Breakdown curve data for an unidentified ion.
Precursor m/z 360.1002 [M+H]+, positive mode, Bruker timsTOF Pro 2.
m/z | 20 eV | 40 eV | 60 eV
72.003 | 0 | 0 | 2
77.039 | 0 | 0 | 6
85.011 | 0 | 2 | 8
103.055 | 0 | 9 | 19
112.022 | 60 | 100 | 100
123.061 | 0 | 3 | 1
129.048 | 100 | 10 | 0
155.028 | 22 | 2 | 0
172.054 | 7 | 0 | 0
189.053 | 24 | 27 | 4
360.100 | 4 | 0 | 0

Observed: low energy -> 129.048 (C5H9N2S+) base peak; high energy -> 112.022 (C5H6NS+) base peak.
Assigned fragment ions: 189.053 C9H8F3O+; 155.028 C6H7N2OS+; 129.048 C5H9N2S+; 112.022 C5H6NS+
Molecular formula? C15H16F3N3O2S
Any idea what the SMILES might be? Cc1cnc(CNC(=O)NC(C)c2ccc(OC(F)(F)F)cc2)s1
